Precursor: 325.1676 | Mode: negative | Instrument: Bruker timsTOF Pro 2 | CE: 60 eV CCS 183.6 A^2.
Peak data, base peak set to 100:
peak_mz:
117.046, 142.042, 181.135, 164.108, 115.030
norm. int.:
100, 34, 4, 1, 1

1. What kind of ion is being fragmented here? [M-H]-
2. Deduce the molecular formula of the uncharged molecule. C18H22N4O2
3. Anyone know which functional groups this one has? amide, pyridine
4. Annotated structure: C=CCNC(=O)C1(NC(=O)c2c[nH]c3ncccc23)CCCCC1
